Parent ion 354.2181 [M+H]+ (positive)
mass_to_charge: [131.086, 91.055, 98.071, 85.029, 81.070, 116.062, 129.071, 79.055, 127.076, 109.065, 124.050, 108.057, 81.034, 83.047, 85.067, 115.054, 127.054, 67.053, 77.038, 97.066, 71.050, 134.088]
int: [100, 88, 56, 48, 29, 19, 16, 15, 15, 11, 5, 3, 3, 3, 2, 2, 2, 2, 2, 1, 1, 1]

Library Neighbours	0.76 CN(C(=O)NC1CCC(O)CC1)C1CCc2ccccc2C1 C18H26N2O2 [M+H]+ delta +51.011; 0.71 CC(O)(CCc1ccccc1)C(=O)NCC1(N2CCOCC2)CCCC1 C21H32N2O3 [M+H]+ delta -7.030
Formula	C21H27N3O2
Diagnostic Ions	91.055 = benzyl/tropylium
Smiles	Cc1cnn(C2CCCc3ccccc32)c1NC(=O)CCC1CCCO1
Instrument	Bruker timsTOF Pro 2
Collision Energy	60 eV
Ccs	186.3
